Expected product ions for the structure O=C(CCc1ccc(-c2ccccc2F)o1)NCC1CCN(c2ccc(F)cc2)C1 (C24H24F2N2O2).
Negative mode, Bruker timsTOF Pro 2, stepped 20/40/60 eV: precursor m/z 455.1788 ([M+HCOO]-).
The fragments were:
409.173 (100, C24H23F2N2O2-), 189.072 (87, C12H10FO-), 169.066 (53, C12H9O-), 93.034 (12, C6H5O-), 95.029 (5, C6H4F-)
